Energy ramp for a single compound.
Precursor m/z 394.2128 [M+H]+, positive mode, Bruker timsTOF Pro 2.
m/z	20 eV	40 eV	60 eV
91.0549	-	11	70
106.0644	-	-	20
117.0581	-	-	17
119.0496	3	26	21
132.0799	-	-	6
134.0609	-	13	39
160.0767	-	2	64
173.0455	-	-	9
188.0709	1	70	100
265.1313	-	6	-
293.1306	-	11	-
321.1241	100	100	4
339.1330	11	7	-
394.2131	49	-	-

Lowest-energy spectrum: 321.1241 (C19H17N2O3+) on top. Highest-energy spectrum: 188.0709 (C11H10NO2+) on top.
FORMULA: C23H27N3O3
SMILES: CCC(C)NC(=O)c1cccc(CNC(=O)c2ccc3c(c2)NC(=O)C3(C)C)c1
NAME: N-({3-[(butan-2-yl)carbamoyl]phenyl}methyl)-3,3-dimethyl-2-oxo-2,3-dihydro-1H-indole-6-carboxamide
